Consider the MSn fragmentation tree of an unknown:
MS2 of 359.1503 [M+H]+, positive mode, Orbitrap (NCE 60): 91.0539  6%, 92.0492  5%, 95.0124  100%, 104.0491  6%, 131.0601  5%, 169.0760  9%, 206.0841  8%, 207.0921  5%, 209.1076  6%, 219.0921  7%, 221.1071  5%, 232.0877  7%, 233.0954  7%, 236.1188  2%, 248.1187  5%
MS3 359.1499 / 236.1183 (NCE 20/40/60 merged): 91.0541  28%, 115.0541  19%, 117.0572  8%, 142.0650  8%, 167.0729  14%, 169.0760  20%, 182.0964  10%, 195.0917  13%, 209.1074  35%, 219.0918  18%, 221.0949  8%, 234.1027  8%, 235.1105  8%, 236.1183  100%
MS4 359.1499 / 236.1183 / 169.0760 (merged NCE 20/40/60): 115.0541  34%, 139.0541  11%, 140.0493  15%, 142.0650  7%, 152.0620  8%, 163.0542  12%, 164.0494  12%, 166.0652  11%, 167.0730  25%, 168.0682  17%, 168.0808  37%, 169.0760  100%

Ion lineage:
C21H19N4O2+, minus C6H5NO2 gives C15H14N3+, minus C4H5N gives C11H9N2+
{"formula": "C21H18N4O2", "smiles": "Cc1ccccc1-n1nc2c(c1-n1cccc1)CN(C(=O)c1ccco1)C2"}
